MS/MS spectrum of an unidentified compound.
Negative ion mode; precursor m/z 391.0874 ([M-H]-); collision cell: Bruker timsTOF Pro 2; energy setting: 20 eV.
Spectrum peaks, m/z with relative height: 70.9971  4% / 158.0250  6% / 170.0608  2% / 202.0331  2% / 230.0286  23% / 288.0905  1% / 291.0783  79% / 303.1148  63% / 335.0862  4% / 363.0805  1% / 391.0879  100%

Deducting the [M-H]- adduct from the precursor gives 391.0874 + 1.0073 = 392.0947 Da.
10 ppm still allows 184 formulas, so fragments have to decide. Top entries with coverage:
C15H19F2N2O6P -0.5 ppm, 100%
C13H16N10OS2 -0.8 ppm, 100%
C20H16N4O3S +0.9 ppm, 100%
Fragment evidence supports C20H16N4O3S and C13H16N10OS2 equally; accepted formula C20H16N4O3S at +0.9 ppm with RDBE 15.
Fragments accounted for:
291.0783 C17H11N2O3-, loss of C3H4N2S
158.0250 C9H4NO2-, loss of C11H11N3OS
Cleaved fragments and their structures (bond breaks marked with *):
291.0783 *C(=O)Nc1c(C(=O)Nc2cccc(C)c2)oc2ccccc12
Candidate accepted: c12ccccc1oc(C(=O)Nc1cccc(C)c1)c2NC(=O)c1snnc1C, C20H16N4O3S.
